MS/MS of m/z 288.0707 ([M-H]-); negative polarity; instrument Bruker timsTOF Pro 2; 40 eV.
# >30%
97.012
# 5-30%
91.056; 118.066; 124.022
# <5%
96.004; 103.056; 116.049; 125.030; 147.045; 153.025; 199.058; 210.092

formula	C15H15NO3S
smiles	Cc1cscc1C(=O)NC(Cc1ccccc1)C(=O)O
